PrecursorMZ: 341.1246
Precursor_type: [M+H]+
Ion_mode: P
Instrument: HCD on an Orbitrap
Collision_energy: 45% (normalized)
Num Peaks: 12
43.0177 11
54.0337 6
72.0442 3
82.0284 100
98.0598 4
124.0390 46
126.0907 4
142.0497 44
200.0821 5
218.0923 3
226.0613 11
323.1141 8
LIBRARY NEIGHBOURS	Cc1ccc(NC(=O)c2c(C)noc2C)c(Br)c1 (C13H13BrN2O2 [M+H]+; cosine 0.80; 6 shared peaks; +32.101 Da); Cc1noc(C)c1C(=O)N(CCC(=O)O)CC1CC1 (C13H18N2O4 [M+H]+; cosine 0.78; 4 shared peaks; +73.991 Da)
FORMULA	C17H16N4O4
PRECURSOR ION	C17H17N4O4+
FRAGMENTS	323.1141 C17H15N4O3+, 226.0613 C12H8N3O2+, 124.0390 C6H6NO2+, 82.0284 C4H4NO+, 54.0337 C3H4N+
SMILES	Cc1noc(C)c1C(=O)Nc1cccc(-n2ncc(C(=O)O)c2C)c1
